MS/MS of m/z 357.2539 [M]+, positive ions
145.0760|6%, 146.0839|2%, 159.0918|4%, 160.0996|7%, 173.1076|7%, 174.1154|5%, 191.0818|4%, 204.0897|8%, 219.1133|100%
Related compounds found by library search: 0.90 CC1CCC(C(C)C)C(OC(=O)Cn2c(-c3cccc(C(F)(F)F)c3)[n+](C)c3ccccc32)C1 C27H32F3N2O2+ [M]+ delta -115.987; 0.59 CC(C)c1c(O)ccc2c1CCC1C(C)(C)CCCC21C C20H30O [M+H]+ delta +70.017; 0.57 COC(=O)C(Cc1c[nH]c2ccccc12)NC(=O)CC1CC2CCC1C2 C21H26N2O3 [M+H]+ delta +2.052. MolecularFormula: C22H33N2O2+. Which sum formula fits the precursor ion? C22H33N2O2+. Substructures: ester, benzene ring, imidazole. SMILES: CCc1n(CC(=O)OC2CC(C)CCC2C(C)C)c2ccccc2[n+]1C. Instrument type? Orbitrap ID-X. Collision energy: 60% (normalized).
